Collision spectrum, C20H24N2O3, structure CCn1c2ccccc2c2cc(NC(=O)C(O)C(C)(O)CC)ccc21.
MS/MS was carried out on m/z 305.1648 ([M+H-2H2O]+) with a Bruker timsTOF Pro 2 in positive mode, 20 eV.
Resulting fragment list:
30-100%: 305.1644 [C20H21N2O+], 276.1253 [C18H16N2O+], 277.1318 [C18H17N2O+] | 5-30%: 249.1025 [C16H13N2O+], 263.1185 [C17H15N2O+], 209.1068 [C14H13N2+] | 0-5%: 277.1659, 250.1132, 249.1407 [C17H17N2+]
